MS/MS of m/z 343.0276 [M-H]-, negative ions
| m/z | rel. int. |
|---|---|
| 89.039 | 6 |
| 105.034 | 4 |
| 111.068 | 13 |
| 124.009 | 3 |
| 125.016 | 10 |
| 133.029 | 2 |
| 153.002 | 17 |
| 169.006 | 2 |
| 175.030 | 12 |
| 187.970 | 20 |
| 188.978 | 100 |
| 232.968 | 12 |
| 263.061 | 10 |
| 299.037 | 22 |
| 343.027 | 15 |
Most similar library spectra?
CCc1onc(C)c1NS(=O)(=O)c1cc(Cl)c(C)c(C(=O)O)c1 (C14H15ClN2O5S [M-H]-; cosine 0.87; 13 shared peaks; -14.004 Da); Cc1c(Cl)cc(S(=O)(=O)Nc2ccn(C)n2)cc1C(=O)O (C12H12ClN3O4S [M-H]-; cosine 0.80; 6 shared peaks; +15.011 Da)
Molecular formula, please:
C12H13ClN4O4S
Assign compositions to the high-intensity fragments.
299.037 C11H12ClN4O2S-; 263.061 C11H11N4O2S-; 232.968 C8H6ClO4S-; 188.978 C7H6ClO2S-; 175.030 C4H7N4O2S-; 153.002 C7H5O2S-; 125.016 C7H6Cl-; 111.068 C4H7N4-
Which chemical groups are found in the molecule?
carboxylic acid; sulfonamide; benzene ring; aryl chloride
Propose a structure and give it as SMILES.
Cc1c(Cl)cc(S(=O)(=O)Nc2nnn(C)c2C)cc1C(=O)O
Name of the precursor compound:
3-chloro-5-[(1,5-dimethyl-1H-1,2,3-triazol-4-yl)sulfamoyl]-2-methylbenzoic acid
Instrument:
Bruker timsTOF Pro 2
Which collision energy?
stepped 20/40/60 eV
Collision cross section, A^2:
166.4
